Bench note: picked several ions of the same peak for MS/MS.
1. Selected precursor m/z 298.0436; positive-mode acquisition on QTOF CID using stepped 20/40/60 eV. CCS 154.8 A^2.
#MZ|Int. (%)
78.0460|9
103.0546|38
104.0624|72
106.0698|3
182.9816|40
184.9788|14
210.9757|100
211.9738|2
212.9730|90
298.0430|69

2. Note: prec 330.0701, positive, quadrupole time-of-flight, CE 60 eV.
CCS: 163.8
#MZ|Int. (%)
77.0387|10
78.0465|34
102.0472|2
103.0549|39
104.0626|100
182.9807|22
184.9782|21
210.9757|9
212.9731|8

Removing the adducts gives 329.0625 from 298.0436 as [M+H-CH3OH]+; 329.0628 from 330.0701 as [M+H]+.
formula: C14H20BrNO3
fragments: from the [M+H-CH3OH]+ precursor, 210.9757 C9H8BrO+, 182.9816 C8H8Br+, 104.0624 C8H8+, 103.0546 C8H7+
smiles: COCC(O)CN(C)C(=O)c1cc(C)cc(C)c1Br
